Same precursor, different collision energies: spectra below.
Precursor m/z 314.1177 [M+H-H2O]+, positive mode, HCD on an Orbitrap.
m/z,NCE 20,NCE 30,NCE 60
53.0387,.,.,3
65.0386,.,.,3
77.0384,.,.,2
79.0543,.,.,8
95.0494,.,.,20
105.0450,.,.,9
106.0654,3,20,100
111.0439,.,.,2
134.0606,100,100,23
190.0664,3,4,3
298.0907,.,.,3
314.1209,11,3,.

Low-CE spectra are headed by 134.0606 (C8H8NO+); high-CE spectra are headed by 106.0654 (C7H8N+).
Question: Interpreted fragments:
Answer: 134.0606 C8H8NO+; 106.0654 C7H8N+; 95.0494 C6H7O+
Question: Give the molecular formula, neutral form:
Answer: C21H17NO3
Question: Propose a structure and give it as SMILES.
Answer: CN(C(=O)c1ccccc1-c1ccccc1C(=O)O)c1ccccc1
